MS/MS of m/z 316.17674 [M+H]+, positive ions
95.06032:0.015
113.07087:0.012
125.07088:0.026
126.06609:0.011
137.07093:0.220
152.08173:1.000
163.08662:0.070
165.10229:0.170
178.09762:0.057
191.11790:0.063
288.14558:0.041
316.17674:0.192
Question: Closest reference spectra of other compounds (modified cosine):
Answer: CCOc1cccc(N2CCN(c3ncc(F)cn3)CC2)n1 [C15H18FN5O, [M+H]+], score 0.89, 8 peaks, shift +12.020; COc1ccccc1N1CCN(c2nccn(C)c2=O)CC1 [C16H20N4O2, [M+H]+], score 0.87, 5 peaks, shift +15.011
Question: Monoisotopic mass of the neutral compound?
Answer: 315.1695
Question: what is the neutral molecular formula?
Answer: C16H21N5O2
Question: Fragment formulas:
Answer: 288.14558 C14H18N5O2+, 191.11790 C11H15N2O+, 178.09762 C9H12N3O+, 165.10229 C9H13N2O+, 163.08662 C9H11N2O+, 152.08173 C7H10N3O+, 137.07093 C7H9N2O+
Question: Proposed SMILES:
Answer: CCOc1cccc(N2CCN(c3nccc(OC)n3)CC2)n1
Question: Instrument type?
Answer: Orbitrap ID-X
Question: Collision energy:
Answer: 30% (normalized)
